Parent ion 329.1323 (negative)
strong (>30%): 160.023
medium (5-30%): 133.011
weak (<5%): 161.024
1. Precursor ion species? [M-H]-
2. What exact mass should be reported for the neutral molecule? 330.1402
3. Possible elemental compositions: C15H26ClF3S (0.0 ppm), C18H22N2O2S (-1.9 ppm), C16H27O3PS (-6.9 ppm), C10H18F4N6O2 (-9.6 ppm); 59 CHNOPSFCl formulas within 10 ppm
4. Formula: C18H22N2O2S
5. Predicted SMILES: C1(C(C)C(=O)NCc2nc(-c3ccccc3)cs2)CCOCC1
6. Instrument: Bruker timsTOF Pro 2
7. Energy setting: 40 eV
8. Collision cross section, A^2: 187.8
